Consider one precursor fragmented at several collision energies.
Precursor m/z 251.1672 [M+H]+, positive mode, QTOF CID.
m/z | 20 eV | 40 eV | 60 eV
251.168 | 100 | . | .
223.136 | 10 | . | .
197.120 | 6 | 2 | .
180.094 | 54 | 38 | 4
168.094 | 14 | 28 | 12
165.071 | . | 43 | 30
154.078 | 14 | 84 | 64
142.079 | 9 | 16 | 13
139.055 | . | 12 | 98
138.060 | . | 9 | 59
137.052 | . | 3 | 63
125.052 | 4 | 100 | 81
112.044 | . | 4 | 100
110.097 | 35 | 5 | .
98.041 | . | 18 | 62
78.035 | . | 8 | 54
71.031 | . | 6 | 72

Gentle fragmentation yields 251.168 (C13H20FN4+) as the main ion, while stronger fragmentation makes 112.044 (C5H5FN2+) the main ion.
- Peak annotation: 180.094 C9H11FN3+, 168.094 C8H11FN3+, 154.078 C7H9FN3+, 142.079 C6H9FN3+, 138.060 C7H7FN2+, 137.052 C7H6FN2+, 125.052 C6H6FN2+, 112.044 C5H5FN2+
- Suggest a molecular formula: C13H19FN4
- Write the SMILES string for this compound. CCc1ncnc(N2CC(NC3CCC3)C2)c1F
- Molecule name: N-cyclobutyl-1-(6-ethyl-5-fluoropyrimidin-4-yl)azetidin-3-amine
